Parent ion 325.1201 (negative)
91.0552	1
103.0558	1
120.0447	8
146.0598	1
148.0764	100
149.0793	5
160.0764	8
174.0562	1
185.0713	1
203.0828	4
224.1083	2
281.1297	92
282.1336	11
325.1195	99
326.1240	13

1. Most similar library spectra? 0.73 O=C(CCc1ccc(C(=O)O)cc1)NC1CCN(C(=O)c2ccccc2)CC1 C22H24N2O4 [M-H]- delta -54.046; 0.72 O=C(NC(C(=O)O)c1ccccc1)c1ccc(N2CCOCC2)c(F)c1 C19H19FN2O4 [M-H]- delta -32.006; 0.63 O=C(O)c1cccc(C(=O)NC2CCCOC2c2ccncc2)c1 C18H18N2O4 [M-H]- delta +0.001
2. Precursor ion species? [M-H]-
3. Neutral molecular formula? C18H18N2O4
4. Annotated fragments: 281.1297 C17H17N2O2-, 148.0764 C9H10NO-, 120.0447 C7H6NO-
5. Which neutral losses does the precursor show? CO2 (carbon dioxide) to 281.1297
6. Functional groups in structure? carboxylic acid, amide, benzene ring
7. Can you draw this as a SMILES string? c1cc(C(=O)O)ccc1C(=O)NCCc1cccc(C(=O)NC)c1
8. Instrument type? Bruker timsTOF Pro 2
9. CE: 20/40/60 eV combined
10. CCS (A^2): 174.3
